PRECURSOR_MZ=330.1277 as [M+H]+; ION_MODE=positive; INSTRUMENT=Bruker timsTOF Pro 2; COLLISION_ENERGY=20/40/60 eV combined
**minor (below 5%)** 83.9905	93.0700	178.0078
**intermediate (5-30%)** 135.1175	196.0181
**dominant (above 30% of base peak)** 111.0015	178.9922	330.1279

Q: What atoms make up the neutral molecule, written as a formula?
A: C17H19N3O2S
Q: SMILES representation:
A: O=C(NC1CC2CC1C1CCCC21)c1cnc2sccn2c1=O
